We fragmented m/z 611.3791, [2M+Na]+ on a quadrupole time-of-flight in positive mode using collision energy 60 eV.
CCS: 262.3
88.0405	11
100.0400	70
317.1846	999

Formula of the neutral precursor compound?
C16H26N2O3
Top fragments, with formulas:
317.1846 C16H26N2NaO3+, 100.0400 C4H6NO2+
Enter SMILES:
c1(C(C)C)cc(C(=O)N2CCOC(C(C)(C)C)CC2)no1
